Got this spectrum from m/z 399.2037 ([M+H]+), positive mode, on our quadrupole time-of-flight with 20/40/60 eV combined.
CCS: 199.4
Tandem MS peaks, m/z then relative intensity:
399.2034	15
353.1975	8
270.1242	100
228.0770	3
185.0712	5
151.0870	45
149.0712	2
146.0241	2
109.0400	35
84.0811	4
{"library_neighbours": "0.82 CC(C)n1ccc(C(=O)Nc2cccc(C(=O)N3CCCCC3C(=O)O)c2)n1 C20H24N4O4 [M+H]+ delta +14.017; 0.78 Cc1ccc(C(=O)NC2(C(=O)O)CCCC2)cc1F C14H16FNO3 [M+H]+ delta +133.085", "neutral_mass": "398.1954", "candidate_formulas": "C21H26N4O4 (+2.6 ppm), C18H32F2O5S (+6.5 ppm), C20H29F2N2O2P (+7.4 ppm), C15H31FN4O5S (-8.8 ppm); 89 CHNOPSFCl formulas within 10 ppm", "formula": "C21H26N4O4", "smiles": "Cc1nn(C(C)C)cc1C(=O)Nc1cccc(C(=O)N2CCCCC2C(=O)O)c1"}
